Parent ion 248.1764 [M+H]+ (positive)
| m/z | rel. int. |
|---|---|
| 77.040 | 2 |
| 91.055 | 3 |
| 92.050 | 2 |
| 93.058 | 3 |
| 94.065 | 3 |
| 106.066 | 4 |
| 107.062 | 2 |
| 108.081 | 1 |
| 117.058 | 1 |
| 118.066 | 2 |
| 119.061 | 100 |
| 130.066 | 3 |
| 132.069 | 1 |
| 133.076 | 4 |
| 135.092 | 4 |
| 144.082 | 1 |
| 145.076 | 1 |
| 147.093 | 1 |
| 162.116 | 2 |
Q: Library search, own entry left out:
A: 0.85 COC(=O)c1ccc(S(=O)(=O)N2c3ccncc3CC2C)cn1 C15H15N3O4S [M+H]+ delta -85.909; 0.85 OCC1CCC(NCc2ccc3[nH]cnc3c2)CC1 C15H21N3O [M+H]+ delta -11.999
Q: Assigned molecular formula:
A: C14H21N3O
Q: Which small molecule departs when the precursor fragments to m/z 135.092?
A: C6H11NO
Q: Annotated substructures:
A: amide, secondary amine, aniline nitrogen, benzene ring
Q: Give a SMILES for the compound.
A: CNCC(=O)N1CC(C)CN(C)c2ccccc21
Q: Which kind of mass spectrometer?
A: Bruker timsTOF Pro 2
Q: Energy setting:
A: 60 eV
Q: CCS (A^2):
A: 160.2
